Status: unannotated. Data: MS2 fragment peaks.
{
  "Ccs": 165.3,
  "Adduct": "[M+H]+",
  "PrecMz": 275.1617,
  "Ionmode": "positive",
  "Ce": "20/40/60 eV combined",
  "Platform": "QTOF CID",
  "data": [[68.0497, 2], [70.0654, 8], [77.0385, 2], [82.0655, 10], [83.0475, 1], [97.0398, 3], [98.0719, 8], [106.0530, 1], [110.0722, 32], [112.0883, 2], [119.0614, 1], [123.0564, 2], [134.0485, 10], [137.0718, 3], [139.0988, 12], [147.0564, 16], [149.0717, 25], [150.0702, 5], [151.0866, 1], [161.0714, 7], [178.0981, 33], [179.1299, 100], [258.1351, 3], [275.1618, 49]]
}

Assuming [M+H]+, what neutral mass results? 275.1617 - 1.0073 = 274.1544 Da.
10 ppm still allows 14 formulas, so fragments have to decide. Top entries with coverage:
C13H18N6O +0.8 ppm, 98%
C10H19FN6O2 -3.4 ppm, 96%
C11H23N4O2P -5.2 ppm, 76%
On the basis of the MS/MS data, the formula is C13H18N6O (+0.8 ppm; 8 rings and double bonds).
Product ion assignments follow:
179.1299 C9H15N4+, loss of C4H4N2O
178.0981 C9H12N3O+, loss of C4H7N3
149.0717 C8H9N2O+, loss of C5H10N4
147.0564 C8H7N2O+, loss of C5H12N4
139.0988 C6H11N4+, loss of C7H8N2O
110.0722 C5H8N3+, loss of C8H11N3O
82.0655 C5H8N+, loss of C8H11N5O
Possible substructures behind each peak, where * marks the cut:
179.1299 *C1CCCN1Cc1n[nH]c(CC)n1
178.0981 *CN1CCCC1c1ccc(O)nn1
149.0717 *CCCC(*)c1ccc(O)nn1
147.0564 *CCCC(*)c1ccc(O)nn1
Result: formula C13H18N6O, SMILES CCc1nc(CN2CCCC2c2ccc(O)nn2)n[nH]1
